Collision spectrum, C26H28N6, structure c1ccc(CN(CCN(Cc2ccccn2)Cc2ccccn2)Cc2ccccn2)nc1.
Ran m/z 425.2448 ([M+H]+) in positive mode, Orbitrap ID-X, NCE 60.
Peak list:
  106.065|2 [C7H8N+]
  110.060|3
  119.060|19 [C7H7N2+]
  133.075|57 [C8H9N2+]
  134.083|100 [C8H10N2+]
